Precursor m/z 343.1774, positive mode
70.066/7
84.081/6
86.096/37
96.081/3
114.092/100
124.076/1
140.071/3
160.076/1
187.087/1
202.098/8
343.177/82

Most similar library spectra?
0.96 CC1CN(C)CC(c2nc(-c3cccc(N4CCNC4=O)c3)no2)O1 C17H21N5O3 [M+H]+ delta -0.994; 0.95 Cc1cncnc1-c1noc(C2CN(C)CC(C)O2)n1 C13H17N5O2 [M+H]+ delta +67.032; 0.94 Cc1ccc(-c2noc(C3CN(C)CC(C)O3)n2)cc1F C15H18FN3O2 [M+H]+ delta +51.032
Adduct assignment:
[M+H]+
What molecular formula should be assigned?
C18H22N4O3
Major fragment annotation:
202.098 C11H12N3O+; 114.092 C6H12NO+; 86.096 C5H12N+; 84.081 C5H10N+; 70.066 C4H8N+
Structure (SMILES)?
CC1CN(C)CC(c2nc(-c3cccc(N4CCCC4=O)c3)no2)O1
Which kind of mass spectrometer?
Bruker timsTOF Pro 2
CE:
20/40/60 eV combined
CCS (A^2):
179.9
